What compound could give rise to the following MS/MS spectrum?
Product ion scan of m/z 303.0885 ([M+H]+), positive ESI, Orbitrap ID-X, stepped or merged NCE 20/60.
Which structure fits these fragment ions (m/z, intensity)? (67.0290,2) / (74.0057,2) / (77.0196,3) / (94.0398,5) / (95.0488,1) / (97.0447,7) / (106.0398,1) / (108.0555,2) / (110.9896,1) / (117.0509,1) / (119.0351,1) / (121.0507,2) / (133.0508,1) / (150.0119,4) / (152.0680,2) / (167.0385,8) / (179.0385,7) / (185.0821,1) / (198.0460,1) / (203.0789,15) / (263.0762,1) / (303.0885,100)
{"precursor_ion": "C12H14F3N4S+", "fragments": "179.0385 C7H7N4S+; 167.0385 C6H7N4S+; 150.0119 C6H4N3S+; 97.0447 C6H6F+", "formula": "C12H13F3N4S", "groups": "aniline nitrogen; nitrile; thioether; piperidine; pyrimidine; trifluoromethyl", "smiles": "CSc1ncc(C#N)c(N2CCC(C(F)(F)F)CC2)n1"}
